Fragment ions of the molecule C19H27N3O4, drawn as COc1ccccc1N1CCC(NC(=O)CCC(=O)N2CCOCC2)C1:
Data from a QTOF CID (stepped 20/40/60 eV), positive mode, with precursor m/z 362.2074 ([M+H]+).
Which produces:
# TALL [above 30% of base peak]
170.0818 / 176.1077 / 362.2079
# MEDIUM [5-30%]
88.0759 / 114.0555 / 120.0451 / 133.0531 / 142.0869 / 160.0764 / 161.0838 / 275.1392
# SHORT [below 5%]
187.1450
Collision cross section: 189.7
